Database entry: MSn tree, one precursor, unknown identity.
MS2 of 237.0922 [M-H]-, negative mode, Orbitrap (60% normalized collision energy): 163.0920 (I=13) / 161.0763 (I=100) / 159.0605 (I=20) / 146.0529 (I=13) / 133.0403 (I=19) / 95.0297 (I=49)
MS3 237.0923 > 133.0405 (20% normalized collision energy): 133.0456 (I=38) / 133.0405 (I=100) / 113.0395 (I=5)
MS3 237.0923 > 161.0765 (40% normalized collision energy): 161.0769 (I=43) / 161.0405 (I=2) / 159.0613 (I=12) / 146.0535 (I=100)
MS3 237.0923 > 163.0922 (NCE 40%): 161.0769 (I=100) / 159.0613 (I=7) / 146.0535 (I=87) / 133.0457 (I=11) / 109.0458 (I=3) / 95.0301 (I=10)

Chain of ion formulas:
C13H14FO3- -(C2H4O3)-> C11H10F-
C13H14FO3- -(C2H2O3)-> C11H12F-
- So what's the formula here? C13H15FO3
- 2D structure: O=C(O)C1(Cc2ccc(F)cc2)CCOCC1
